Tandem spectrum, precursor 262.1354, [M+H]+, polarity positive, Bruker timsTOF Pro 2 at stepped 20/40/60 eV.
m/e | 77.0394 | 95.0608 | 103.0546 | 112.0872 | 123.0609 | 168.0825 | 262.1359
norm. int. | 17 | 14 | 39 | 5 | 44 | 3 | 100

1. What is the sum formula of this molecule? C14H16FN3O
2. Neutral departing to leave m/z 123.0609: C6H9N3O
3. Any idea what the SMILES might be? Cc1n[nH]c(C)c1NC(=O)C(C)c1ccccc1F
